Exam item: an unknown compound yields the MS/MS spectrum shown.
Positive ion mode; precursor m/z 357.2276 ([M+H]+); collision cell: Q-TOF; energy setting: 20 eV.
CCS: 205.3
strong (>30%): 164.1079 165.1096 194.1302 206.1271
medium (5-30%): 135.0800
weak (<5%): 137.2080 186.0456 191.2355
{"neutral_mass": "356.2212", "precursor_ion": "C20H29N4O2+", "formula": "C20H28N4O2", "rdbe": "9", "groups": "lactam, alcohol, secondary amine, benzene ring, pyrazole", "smiles": "CC(NCC1CCC(=O)N(C)C1c1cnn(C)c1)c1cccc(CO)c1"}
